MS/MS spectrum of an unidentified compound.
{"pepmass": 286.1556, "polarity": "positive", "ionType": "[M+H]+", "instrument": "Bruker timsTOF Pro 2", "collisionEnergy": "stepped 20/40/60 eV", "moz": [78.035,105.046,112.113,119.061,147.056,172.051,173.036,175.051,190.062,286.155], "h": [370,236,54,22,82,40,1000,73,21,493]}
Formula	C16H19N3O2
Name	N-(4-methylcyclohexyl)-4-oxo-4H-pyrido[1,2-a]pyrimidine-3-carboxamide
Smiles	CC1CCC(NC(=O)c2cnc3ccccn3c2=O)CC1
